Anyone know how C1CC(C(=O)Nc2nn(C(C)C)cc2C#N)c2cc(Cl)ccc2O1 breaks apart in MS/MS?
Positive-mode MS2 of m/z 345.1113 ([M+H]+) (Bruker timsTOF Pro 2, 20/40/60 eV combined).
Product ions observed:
ions = [(77.0401, 2, "C6H5+"), (103.0554, 19, "C8H7+"), (109.0518, 7), (131.0504, 5, "C9H7O+"), (132.0581, 12), (139.0318, 28, "C8H8Cl+"), (151.0987, 5, "C7H11N4+"), (167.0266, 100, "C9H8ClO+"), (303.0654, 3, "C14H12ClN4O2+"), (345.1123, 25, "C17H18ClN4O2+")]
